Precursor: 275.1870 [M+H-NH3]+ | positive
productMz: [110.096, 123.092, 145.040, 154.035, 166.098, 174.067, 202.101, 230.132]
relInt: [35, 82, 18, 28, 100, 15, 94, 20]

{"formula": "C15H25N5O", "fragments": "230.132 C13H16N3O+; 174.067 C9H8N3O+; 166.098 C8H12N3O+; 123.092 C7H11N2+; 110.096 C7H12N+", "smiles": "Cc1cc(CCNC(=O)N2CC(N)C3(CCC3)C2)nn1C", "name": "8-amino-N-[2-(1,5-dimethyl-1H-pyrazol-3-yl)ethyl]-6-azaspiro[3.4]octane-6-carboxamide", "instrument": "Bruker timsTOF Pro 2", "collision_energy": "stepped 20/40/60 eV", "ccs": "164.8"}
